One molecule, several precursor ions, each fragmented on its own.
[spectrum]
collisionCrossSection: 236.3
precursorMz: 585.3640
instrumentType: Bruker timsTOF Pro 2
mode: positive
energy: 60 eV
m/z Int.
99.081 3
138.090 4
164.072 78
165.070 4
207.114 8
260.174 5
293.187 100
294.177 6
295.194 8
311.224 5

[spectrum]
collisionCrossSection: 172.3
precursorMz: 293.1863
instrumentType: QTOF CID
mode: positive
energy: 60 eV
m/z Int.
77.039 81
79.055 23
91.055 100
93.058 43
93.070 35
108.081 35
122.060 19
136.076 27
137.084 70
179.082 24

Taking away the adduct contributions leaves 292.1784 from 585.3640 as [2M+H]+; 292.1790 from 293.1863 as [M+H]+.
FORMULA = C16H24N2O3
FRAGMENTS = from the [M+H]+ precursor, 137.084 C8H11NO+; 136.076 C8H10NO+; 108.081 C7H10N+; 93.070 C7H9+; 93.058 C6H7N+
SMILES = CC(C)c1cc(C(=O)N(C)CC2CCCOC2)cc(O)n1
